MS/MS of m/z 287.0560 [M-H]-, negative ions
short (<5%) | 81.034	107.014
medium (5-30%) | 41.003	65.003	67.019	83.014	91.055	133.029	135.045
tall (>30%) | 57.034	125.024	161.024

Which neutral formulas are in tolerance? C15H12O6 (-0.4 ppm), C8H18ClN2O5P (-3.2 ppm), C8H15ClF2N4OS (+3.3 ppm), C8H9F5N4O2 (-4.5 ppm); 30 CHNOPSFCl formulas within 5 ppm. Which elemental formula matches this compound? C15H12O6. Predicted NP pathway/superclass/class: Shikimates and Phenylpropanoids > Flavonoids > Flavanones. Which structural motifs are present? ketone; phenol; benzene ring. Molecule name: 4H-1-Benzopyran-4-one, 2-(2,6-dihydroxyphenyl)-2,3-dihydro-5,7-dihydroxy-, (2S)-. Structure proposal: Oc1cccc(O)c1C1CC(=O)c2c(O)cc(O)cc2O1. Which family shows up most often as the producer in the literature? Lamiaceae. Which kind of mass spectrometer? Orbitrap ID-X. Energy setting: NCE 60.
